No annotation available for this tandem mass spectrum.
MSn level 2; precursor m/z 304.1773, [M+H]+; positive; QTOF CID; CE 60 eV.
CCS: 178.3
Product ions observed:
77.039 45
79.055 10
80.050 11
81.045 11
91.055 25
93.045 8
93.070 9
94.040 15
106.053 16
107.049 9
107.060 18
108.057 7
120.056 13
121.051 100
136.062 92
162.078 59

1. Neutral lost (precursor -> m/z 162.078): C8H14O2
2. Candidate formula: C15H21N5O2
3. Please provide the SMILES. CCOC1CC(Nc2ccc3nncn3n2)C12CCOCC2
4. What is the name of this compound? N-[(1R,3R)-3-ethoxy-7-oxaspiro[3.5]nonan-1-yl]-[1,2,4]triazolo[4,3-b]pyridazin-6-amine
